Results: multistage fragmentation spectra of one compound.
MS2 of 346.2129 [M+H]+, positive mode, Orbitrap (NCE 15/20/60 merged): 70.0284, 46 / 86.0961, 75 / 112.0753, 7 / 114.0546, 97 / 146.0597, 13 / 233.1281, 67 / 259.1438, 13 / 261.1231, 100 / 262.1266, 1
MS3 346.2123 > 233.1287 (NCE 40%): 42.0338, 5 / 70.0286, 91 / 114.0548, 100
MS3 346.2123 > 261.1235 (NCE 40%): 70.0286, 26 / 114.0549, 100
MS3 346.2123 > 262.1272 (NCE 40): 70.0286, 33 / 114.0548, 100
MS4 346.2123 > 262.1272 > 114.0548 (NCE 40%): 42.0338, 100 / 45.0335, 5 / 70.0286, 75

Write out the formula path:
C19H28N3O3+ -(C6H11NO)-> C13H17N2O2+
C19H28N3O3+ -(C5H11N)-> C14H17N2O3+
- Molecular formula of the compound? C19H27N3O3
- Structure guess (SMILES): O1CCN(C(=O)NC(Cc2ccccc2)C(=O)N2CCCCC2)CC1
